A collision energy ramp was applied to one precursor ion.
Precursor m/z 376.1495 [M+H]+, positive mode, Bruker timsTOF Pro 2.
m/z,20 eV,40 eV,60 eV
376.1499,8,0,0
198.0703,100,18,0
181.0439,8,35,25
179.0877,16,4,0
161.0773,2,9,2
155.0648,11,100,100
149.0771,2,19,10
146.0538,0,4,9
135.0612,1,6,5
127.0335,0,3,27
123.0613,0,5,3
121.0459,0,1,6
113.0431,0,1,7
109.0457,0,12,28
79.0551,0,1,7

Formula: C19H22FN3O2S
Smiles: O1CCC(NC(=O)Nc2nc3c(s2)CCCC3)(c2cccc(F)c2)CC1
